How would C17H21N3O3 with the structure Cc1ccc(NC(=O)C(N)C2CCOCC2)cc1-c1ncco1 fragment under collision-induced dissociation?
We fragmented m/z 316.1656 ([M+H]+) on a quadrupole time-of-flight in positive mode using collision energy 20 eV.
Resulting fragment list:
m/z|Relative|label
97.0652|9|C6H9O+
114.0917|30|C6H12NO+
175.0871|100|C10H11N2O+
316.1660|7|C17H22N3O3+
Ion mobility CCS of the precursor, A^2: 178.8
